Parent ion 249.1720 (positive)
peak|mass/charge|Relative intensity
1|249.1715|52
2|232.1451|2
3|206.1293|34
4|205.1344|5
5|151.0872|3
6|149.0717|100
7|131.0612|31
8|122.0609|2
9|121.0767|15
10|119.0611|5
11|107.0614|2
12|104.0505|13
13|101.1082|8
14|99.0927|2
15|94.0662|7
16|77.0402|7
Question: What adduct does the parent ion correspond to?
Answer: [M+H]+
Question: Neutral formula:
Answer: C13H20N4O
Question: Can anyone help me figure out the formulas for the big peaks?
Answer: 206.1293 C11H16N3O+, 149.0717 C8H9N2O+, 131.0612 C8H7N2+, 121.0767 C7H9N2+, 119.0611 C7H7N2+, 104.0505 C7H6N+, 101.1082 C5H13N2+, 94.0662 C6H8N+
Question: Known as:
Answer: 1-[4-(propan-2-yl)pyrimidine-5-carbonyl]-1,4-diazepane
Question: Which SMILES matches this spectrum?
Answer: CC(C)c1ncncc1C(=O)N1CCCNCC1
Question: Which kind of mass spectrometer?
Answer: Bruker timsTOF Pro 2
Question: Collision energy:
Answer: stepped 20/40/60 eV
Question: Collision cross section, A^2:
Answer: 163.7
